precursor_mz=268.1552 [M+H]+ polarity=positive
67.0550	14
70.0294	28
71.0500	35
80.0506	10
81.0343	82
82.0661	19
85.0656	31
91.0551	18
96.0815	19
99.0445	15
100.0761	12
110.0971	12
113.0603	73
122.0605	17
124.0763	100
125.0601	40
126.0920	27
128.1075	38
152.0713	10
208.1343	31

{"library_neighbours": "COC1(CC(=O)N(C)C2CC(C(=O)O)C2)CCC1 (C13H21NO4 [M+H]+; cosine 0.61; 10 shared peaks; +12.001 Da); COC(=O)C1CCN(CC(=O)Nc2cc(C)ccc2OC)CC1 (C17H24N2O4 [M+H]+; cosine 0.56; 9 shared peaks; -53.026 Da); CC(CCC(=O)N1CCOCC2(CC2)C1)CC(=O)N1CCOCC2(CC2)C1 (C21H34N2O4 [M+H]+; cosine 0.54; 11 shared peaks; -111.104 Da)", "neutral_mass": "267.1471", "formula": "C14H21NO4", "fragments": "208.1343 C12H18NO2+, 128.1075 C7H14NO+, 125.0601 C7H9O2+, 124.0763 C7H10NO+, 113.0603 C6H9O2+, 85.0656 C5H9O+, 81.0343 C5H5O+, 71.0500 C4H7O+", "name": "methyl 2-{5-oxa-8-azaspiro[2.6]nonane-8-carbonyl}cyclobutane-1-carboxylate", "smiles": "COC(=O)C1CCC1C(=O)N1CCOCC2(CC2)C1", "instrument": "Bruker timsTOF Pro 2", "collision_energy": "40 eV", "ccs": "159.7"}
